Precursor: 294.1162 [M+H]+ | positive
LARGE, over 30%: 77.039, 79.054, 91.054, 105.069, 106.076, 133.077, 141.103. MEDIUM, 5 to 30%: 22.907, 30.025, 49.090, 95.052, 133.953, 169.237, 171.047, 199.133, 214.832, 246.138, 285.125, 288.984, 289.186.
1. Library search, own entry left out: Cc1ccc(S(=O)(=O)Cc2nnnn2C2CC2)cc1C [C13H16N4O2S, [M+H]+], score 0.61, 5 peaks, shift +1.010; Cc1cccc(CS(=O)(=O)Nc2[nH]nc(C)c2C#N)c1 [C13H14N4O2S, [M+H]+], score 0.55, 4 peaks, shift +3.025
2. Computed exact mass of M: 293.1086
3. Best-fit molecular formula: C15H19NO3S
4. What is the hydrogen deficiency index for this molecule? 7
5. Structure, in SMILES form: Cc1cccc(CN(C)S(=O)(=O)c2cc(C)oc2C)c1
6. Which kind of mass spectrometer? Bruker timsTOF Pro 2
7. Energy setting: stepped 20/40/60 eV
8. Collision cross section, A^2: 252.5
